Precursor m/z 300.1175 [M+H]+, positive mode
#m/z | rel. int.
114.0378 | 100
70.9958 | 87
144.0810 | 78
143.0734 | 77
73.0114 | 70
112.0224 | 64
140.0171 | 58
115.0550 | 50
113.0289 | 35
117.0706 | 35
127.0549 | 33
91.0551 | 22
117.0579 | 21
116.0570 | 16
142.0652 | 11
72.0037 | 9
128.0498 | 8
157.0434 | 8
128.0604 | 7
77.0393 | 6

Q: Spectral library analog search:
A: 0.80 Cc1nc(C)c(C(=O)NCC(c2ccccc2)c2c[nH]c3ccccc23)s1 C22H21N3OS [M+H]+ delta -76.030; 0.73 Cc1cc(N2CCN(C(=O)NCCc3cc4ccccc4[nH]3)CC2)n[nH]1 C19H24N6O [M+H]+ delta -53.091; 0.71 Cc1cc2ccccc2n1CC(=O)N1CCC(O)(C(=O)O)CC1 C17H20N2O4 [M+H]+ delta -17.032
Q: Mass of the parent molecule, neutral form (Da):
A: 299.1092
Q: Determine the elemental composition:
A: C16H17N3OS
Q: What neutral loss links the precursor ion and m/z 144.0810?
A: C6H8N2OS
Q: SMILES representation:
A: Cc1nc(C)c(C(=O)NCCc2c[nH]c3ccccc23)s1
Q: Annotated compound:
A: N-[2-(1H-indol-3-yl)ethyl]-2,4-dimethyl-1,3-thiazole-5-carboxamide
Q: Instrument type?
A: Bruker timsTOF Pro 2
Q: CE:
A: 60 eV
